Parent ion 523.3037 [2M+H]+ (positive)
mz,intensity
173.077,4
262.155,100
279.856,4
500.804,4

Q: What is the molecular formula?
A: C14H19N3O2
Q: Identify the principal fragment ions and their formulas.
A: 262.155 C14H20N3O2+
Q: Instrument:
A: Bruker timsTOF Pro 2
Q: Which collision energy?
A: 20 eV
Q: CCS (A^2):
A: 230.1
